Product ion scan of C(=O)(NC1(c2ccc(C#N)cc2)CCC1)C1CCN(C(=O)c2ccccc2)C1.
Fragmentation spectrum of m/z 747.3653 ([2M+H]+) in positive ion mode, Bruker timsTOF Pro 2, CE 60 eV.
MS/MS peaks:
Strong (>30%) | 105.034 [C7H5O+], 156.082 [C11H10N+], 219.114 [C12H15N2O2+]
Medium (5-30%) | 97.076 [C5H9N2+], 129.070 [C10H9+], 202.087 [C12H12NO2+], 374.188 [C23H24N3O2+]
Weak (<5%) | 77.038 [C6H5+], 113.071 [C5H9N2O+]
CCS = 263.5
